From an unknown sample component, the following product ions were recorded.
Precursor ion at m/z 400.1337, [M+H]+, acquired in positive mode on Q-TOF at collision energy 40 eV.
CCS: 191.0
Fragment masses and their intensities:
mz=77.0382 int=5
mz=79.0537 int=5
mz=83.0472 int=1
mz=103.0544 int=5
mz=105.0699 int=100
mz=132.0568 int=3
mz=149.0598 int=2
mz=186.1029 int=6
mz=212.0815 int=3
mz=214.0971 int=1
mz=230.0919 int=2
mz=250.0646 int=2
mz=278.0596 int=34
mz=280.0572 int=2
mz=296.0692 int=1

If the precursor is [M+H]+, then M = 400.1337 - 1.0073 = 399.1264 Da.
148 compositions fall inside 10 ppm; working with C20H21N3O4S (+2.9 ppm; RDBE 12).
Candidate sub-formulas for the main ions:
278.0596 C12H12N3O3S+, loss of C8H10O
186.1029 C11H12N3+, loss of C9H10O4S
105.0699 C8H9+, loss of C12H13N3O4S
103.0544 C8H7+, loss of C12H15N3O4S
79.0537 C6H7+, loss of C14H15N3O4S
77.0382 C6H5+, loss of C14H17N3O4S; phenyl
Cleaved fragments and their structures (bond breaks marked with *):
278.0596 *C(=O)c1cc(S(=O)(=O)Nc2ccn(*)n2)cc(C)c1C
186.1029 *Nc1ccn(C(C)c2ccccc2)n1
105.0699 *C(C)c1ccccc1
103.0544 *C(C)c1ccccc1
Conclusion: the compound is c1cn(C(C)c2ccccc2)nc1NS(=O)(=O)c1cc(C)c(C)c(C(=O)O)c1, formula C20H21N3O4S.
